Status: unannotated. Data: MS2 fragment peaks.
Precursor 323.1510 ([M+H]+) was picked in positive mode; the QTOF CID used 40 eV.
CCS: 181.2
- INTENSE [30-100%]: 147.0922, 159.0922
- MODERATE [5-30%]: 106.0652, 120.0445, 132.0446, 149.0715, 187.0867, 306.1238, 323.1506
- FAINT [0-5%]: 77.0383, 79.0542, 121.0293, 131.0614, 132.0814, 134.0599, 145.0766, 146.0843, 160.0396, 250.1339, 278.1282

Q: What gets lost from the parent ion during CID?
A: H3N (ammonia) to 306.1238
Q: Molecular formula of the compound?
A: C18H18N4O2
Q: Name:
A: 4-[2-(5,6-dimethyl-1H-1,3-benzodiazol-1-yl)acetamido]benzamide
Q: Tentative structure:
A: Cc1cc2ncn(CC(=O)Nc3ccc(C(N)=O)cc3)c2cc1C
